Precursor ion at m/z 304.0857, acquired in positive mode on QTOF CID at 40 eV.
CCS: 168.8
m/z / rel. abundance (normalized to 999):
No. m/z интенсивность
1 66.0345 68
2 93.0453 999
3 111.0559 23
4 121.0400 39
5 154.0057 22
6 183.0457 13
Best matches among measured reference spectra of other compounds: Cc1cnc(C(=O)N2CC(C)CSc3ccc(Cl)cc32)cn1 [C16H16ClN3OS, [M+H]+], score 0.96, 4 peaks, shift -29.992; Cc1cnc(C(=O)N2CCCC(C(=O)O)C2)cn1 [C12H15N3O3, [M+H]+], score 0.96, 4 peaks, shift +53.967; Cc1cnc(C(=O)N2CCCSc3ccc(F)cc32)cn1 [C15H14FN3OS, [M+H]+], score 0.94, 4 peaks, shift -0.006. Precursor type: [M+H]+. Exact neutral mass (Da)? 303.0775. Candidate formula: C15H14ClN3O2. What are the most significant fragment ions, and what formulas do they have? 121.0400 C6H5N2O+; 93.0453 C5H5N2+; 66.0345 C4H4N+. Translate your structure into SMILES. Cc1cnc(C(=O)N2CC(C)Oc3c(Cl)cccc32)cn1.
